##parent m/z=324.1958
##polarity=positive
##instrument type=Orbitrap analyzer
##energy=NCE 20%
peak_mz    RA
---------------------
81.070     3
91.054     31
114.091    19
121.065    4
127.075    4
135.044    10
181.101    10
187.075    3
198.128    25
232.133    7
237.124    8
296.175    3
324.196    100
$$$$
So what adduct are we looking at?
[M+H]+
Based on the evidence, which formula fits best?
C21H25NO2
Give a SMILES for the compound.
O=C(O)C1CCC(N(Cc2ccccc2)Cc2ccccc2)CC1
